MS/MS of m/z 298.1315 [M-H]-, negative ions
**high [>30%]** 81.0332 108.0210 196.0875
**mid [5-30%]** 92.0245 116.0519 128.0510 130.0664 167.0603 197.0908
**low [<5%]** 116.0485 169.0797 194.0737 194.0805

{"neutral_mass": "299.1382", "formula": "C15H17N5O2", "smiles": "n1cc(NC(=O)N2CCc3ccccc3C2)cn1CC(N)=O", "instrument": "Bruker timsTOF Pro 2", "collision_energy": "60 eV", "ccs": "177.4"}
